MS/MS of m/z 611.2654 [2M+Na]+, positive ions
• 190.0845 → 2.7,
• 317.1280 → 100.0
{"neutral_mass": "294.1380", "formula": "C15H19FN2O3", "smiles": "CC(C)C(C(=O)Nc1ccc(O)cc1F)N1CCCC1=O", "instrument": "Bruker timsTOF Pro 2", "collision_energy": "40 eV", "ccs": "236.2"}
